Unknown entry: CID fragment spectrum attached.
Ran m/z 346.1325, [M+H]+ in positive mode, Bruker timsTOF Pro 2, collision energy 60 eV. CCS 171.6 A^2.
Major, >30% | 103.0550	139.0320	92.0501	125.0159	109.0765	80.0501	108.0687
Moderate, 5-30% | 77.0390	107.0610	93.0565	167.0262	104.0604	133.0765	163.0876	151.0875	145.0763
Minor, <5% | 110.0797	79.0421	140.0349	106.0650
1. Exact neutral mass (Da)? 345.1244
2. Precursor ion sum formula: C18H21ClN3O2+
3. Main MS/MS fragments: 139.0320 C8H8Cl+; 125.0159 C7H6Cl+; 109.0765 C6H9N2+; 108.0687 C6H8N2+; 103.0550 C8H7+; 92.0501 C6H6N+; 80.0501 C5H6N+; 77.0390 C6H5+
4. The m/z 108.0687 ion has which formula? C6H8N2+
5. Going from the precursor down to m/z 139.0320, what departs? C10H13N3O2
6. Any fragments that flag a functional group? 125.0159 = chlorobenzyl; 77.0390 = phenyl
7. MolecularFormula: C18H20ClN3O2
8. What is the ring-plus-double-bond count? 10
9. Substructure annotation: amide; benzene ring; pyridine; aryl chloride
10. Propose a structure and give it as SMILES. C(Cc1cccc(Cl)c1)C(=O)NCCC(=O)NCc1ccncc1
